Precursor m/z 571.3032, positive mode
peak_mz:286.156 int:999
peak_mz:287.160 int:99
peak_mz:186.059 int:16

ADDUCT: [2M+H]+
FORMULA: C16H19N3O2
INSTRUMENT: Bruker timsTOF Pro 2
COLLISION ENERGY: 20 eV
CCS: 233.7
